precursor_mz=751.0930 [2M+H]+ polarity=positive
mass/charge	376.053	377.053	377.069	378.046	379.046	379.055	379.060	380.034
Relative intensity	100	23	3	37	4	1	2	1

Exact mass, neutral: 375.0444
Neutral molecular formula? C17H14ClN3O3S
Which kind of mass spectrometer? Bruker timsTOF Pro 2
Collision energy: 20 eV
Collision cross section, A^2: 239.6
